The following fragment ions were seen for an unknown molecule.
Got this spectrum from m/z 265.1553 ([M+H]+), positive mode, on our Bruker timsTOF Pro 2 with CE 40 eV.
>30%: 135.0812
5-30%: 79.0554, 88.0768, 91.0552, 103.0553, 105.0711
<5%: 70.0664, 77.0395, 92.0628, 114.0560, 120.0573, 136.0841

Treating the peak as [M+H]+ leaves a neutral of 265.1553 - 1.0073 = 264.1480 Da.
10 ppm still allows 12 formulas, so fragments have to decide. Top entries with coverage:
C7H20N8OS -0.2 ppm, 17%
C14H20N2O3 +2.4 ppm, 98%
C8H21N6O2P +6.3 ppm, 76%
C12H17FN6 -7.0 ppm, 88%
C7H17FN8O2 +8.2 ppm, 89%
The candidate C14H20N2O3 wins on explained fragment intensity; error +2.4 ppm, RDBE 6.
Proposed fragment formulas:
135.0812 C9H11O+, loss of C5H10N2O2
114.0560 C5H8NO2+, loss of C9H13NO
105.0711 C8H9+, loss of C6H12N2O3
103.0553 C8H7+, loss of C6H14N2O3
91.0552 C7H7+, loss of C7H14N2O3; benzyl/tropylium
88.0768 C4H10NO+, loss of C10H11NO2
79.0554 C6H7+, loss of C8H14N2O3
Which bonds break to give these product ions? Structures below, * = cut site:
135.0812 *Cc1cc(C)cc(OC)c1
114.0560 *C(=O)N1CCOCC1
105.0711 *Cc1cc(*)cc(C)c1
103.0553 *Cc1cc(*)cc(C)c1
Compound: c1(C)cc(CNC(=O)N2CCOCC2)cc(OC)c1; Formula: C14H20N2O3
